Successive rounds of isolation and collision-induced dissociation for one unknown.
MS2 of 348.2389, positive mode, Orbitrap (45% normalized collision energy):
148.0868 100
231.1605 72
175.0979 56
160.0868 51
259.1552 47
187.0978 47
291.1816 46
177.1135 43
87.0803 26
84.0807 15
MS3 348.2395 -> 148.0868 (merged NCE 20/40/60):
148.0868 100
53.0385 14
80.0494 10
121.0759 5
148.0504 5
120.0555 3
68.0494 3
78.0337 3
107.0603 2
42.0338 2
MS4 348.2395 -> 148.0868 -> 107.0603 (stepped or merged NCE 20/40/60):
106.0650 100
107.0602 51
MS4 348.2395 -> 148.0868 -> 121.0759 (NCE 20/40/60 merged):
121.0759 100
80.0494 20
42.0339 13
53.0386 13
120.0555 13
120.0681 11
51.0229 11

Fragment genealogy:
C18H30N5O2+ -(C10H20N2O2)-> C8H10N3+ -(C2H3N)-> C6H7N2+
C18H30N5O2+ -(C10H20N2O2)-> C8H10N3+ -(CHN)-> C7H9N2+
- Precursor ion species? [M+H]+
- Molecular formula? C18H29N5O2
- Which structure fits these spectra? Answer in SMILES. CCC(C)(OC)C(=O)N1CCc2nc(N3CCN(C)CC3)ncc2C1
